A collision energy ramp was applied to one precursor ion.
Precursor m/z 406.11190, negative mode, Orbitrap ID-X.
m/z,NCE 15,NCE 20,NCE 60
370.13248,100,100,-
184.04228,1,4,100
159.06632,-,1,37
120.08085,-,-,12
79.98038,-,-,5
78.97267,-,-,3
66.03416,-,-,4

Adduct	[M+Cl]-
Formula	C18H21N5O2S
Smiles	c1ccn(-c2ccc(NCCNS(=O)(=O)c3cc(C)ccc3C)nn2)c1
